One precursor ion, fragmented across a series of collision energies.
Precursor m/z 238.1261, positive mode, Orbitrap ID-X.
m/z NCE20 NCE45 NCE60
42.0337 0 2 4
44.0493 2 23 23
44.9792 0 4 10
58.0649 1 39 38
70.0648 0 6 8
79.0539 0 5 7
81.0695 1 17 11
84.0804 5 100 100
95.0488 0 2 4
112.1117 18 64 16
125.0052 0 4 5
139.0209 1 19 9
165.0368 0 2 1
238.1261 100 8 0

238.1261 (C13H20NOS+) is most intense at low collision energy but is overtaken by 84.0804 (C5H10N+) at high collision energy.
Q: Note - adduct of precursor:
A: [M+H]+
Q: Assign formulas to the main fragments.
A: 139.0209 C7H7OS+; 112.1117 C7H14N+; 84.0804 C5H10N+; 81.0695 C6H9+; 58.0649 C3H8N+; 44.9792 CHS+; 44.0493 C2H6N+
Q: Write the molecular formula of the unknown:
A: C13H19NOS
Q: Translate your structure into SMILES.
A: CN1CCCC1CCSc1ccc(O)cc1
